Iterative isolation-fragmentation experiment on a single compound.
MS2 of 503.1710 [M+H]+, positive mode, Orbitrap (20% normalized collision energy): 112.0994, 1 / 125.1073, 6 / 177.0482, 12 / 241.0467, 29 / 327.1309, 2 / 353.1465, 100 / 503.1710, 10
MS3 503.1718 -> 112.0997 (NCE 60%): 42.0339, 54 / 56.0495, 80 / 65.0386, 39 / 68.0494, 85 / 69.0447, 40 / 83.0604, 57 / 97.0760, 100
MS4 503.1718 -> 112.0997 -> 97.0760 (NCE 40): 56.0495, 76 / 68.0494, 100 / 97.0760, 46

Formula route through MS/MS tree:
C23H31N6OS3+ -(C17H19N4OS3)-> C6H12N2+ -(CH3)-> C5H9N2+
Elemental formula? C23H30N6OS3
Molecular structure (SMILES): CSc1cc(C)nc(SC)c1NC(=O)CN1CCN(CCSc2nc3ccccc3[nH]2)CC1
